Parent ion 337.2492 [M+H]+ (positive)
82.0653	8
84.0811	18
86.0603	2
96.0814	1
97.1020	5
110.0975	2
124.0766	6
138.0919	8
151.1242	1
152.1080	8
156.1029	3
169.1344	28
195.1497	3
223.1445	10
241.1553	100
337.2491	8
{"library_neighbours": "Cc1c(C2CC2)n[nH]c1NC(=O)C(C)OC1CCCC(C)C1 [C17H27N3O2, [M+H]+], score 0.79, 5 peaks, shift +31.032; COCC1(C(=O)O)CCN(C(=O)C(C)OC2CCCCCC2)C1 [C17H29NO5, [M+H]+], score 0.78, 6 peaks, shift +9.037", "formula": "C19H32N2O3", "precursor_ion": "C19H33N2O3+", "smiles": "CC1CCCC(OC(C)C(=O)N2CCC(N3CCCC3=O)CC2)C1", "instrument": "Bruker timsTOF Pro 2", "collision_energy": "stepped 20/40/60 eV", "ccs": "183.3"}
